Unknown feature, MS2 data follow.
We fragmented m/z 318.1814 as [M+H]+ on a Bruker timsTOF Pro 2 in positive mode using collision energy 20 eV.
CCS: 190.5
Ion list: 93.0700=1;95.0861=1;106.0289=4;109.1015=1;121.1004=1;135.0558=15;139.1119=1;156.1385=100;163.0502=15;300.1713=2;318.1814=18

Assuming [M+H]+, subtracting the adduct gives 318.1814 - 1.0073 = 317.1741 Da for the neutral.
Within 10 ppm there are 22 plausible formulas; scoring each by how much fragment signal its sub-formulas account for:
C17H23N3O3 +0.6 ppm, 98%
C10H23N9OS -1.6 ppm, 87%
C11H24N7O2P +3.8 ppm, 86%
C10H20FN9O2 +5.4 ppm, 86%
C13H19N9O +9.0 ppm, 86%
C17H23N3O3 is favoured by the fragmentation data (+0.6 ppm; RDBE 8).
MS2 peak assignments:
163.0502 C8H7N2O2+, loss of C9H17NO
156.1385 C9H18NO+, loss of C8H6N2O2
135.0558 C7H7N2O+, loss of C10H17NO2
106.0289 C6H4NO+, loss of C11H20N2O2
Cleavage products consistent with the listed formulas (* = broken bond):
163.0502 *C(=O)CNC(=O)c1cccnc1
156.1385 *N1CCCC1C1CCOCC1
135.0558 *CNC(=O)c1cccnc1
106.0289 *C(=O)c1cccnc1
Taken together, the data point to O=C(NCC(=O)N1CCCC1C1CCOCC1)c1cccnc1 (C17H23N3O3).
